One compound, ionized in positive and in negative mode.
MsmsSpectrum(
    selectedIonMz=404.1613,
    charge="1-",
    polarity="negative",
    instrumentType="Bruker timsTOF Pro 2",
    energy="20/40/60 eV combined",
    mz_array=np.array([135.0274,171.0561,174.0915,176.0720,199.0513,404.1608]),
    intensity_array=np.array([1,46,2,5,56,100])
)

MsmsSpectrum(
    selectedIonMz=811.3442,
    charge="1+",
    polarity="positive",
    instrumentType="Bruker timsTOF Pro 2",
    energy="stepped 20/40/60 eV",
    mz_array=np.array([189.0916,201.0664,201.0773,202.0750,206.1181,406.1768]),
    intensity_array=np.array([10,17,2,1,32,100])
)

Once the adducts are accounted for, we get 405.1686 from 404.1613 as [M-H]-; 405.1685 from 811.3442 as [2M+H]+.
Which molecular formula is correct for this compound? C23H23N3O4. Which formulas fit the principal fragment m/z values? from the [M-H]- precursor, 199.0513 C11H7N2O2-; 176.0720 C10H10NO2-; 171.0561 C10H7N2O-. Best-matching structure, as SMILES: C1CCC(c2ccc3c(c2)OCCO3)N1C(=O)CCc1nc2ccccc2c(=O)[nH]1.
